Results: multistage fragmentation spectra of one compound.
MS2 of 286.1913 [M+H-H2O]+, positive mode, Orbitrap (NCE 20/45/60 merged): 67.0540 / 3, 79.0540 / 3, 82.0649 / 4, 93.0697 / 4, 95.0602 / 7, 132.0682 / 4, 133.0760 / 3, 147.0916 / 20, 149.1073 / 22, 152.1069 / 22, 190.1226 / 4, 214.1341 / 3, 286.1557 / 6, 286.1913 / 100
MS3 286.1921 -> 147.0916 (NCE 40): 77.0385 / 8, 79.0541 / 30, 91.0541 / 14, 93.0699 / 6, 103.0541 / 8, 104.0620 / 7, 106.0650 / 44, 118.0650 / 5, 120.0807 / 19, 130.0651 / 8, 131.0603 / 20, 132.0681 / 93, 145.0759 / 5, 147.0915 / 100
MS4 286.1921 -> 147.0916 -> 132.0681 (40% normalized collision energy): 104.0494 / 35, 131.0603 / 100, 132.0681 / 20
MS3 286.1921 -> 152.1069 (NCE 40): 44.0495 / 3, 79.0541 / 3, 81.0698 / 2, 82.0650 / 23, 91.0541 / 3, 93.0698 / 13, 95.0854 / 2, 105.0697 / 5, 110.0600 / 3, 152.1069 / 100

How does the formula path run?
C17H24N3O+ -(C8H13NO)-> C9H11N2+ -(CH3)-> C8H8N2+
C17H24N3O+ -(C8H10N2)-> C9H14NO+
{"formula": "C17H25N3O2", "smiles": "Cn1nccc1C1OCCC1CN1CC2CC3CC2C1C3O"}
